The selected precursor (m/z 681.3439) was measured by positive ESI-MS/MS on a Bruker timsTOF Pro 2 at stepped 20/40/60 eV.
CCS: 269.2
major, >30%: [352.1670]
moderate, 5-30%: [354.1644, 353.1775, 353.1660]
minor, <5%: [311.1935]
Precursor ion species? [2M+Na]+
Mass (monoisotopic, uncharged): 329.1773
Assigned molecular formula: C15H27N3O3S
